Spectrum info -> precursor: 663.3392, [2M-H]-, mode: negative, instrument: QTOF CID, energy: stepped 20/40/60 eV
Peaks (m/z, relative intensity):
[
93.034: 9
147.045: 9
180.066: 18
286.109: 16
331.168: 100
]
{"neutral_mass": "332.1736", "formula": "C18H24N2O4", "smiles": "CN(C)C(=O)C1CC2OCCC2N1C(=O)CCc1ccccc1O"}
